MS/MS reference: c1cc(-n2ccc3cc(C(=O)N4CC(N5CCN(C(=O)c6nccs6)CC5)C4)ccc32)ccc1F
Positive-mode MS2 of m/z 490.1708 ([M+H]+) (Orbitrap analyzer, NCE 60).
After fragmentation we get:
124.0994(4)
183.0606(3)
209.0637(8)
210.0717(26) C14H9FN+
228.0822(27)
238.0672(100) C15H9FNO+
